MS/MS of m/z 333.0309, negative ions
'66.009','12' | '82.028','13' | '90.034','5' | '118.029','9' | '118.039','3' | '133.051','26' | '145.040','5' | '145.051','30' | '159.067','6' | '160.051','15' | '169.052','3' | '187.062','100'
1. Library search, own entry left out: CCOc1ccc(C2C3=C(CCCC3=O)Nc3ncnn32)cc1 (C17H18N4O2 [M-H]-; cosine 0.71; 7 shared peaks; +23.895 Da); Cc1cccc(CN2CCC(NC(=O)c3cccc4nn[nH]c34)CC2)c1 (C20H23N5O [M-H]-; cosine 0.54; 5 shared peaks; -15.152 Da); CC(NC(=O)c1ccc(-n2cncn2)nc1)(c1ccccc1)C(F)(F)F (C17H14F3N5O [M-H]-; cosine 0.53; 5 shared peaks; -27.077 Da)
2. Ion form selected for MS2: [M-H]-
3. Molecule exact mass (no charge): 334.0388
4. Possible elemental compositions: C7H16Cl2N6O3S (0.0 ppm), C12H8FN6O3P (+0.7 ppm), C14H12ClN4O2P (-1.4 ppm), C15H12Cl2N4O (-1.9 ppm), C18H10ClF3O (+2.8 ppm); 60 CHNOPSFCl formulas within 5 ppm
5. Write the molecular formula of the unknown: C15H12Cl2N4O
6. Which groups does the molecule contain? ketone, benzene ring, aryl chloride
7. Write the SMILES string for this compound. n1cnc2n1C(c1ccc(Cl)cc1Cl)C1=C(CCCC1=O)N2
8. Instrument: Orbitrap ID-X
9. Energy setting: NCE 60%
